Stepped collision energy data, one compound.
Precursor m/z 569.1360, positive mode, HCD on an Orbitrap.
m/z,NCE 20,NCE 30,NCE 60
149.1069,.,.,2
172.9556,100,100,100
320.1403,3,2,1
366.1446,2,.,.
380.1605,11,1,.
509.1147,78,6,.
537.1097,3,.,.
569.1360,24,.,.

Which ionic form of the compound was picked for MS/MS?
[M+H]+
What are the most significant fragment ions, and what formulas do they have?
509.1147 C26H23Cl2N4O3+; 380.1605 C21H22N3O4+; 172.9556 C7H3Cl2O+
Identify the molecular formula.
C28H26Cl2N4O5
Deduced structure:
COC(=O)C(Cc1ccc(-n2c(=O)c3cc(N(C)C)ccc3n(C)c2=O)cc1)NC(=O)c1c(Cl)cccc1Cl
Name:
Carotegrast methyl
